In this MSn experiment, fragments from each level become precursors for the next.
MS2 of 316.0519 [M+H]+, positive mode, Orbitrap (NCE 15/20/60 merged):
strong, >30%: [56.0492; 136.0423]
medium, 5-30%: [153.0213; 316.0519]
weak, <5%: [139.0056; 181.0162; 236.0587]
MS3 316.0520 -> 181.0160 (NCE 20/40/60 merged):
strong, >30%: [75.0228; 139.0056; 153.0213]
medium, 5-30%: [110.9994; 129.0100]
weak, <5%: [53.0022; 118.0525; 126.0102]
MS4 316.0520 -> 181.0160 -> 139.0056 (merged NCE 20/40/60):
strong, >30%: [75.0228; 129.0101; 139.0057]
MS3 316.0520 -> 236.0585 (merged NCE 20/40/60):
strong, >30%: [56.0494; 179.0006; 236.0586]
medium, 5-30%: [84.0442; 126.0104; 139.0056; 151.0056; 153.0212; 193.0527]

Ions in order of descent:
C12H15ClN3O3S+ -(C4H9NO2S)-> C8H6ClN2O+ -(C2H2O)-> C6H4ClN2+
C12H15ClN3O3S+ -(CH4O2S)-> C11H11ClN3O+
Q: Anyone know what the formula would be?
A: C12H14ClN3O3S
Q: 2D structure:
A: CS(=O)(=O)CCC(N)c1nc(-c2ccc(Cl)cc2)no1
